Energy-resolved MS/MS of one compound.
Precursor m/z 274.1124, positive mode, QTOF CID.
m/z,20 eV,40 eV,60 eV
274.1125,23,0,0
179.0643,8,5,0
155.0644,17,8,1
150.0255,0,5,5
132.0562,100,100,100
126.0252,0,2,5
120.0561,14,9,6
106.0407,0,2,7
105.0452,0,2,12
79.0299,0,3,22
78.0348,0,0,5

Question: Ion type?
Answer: [M+H]+
Question: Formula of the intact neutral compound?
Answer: C13H15N5S
Question: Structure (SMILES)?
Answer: CCCc1cnc(NCc2cnc3cnccn23)s1
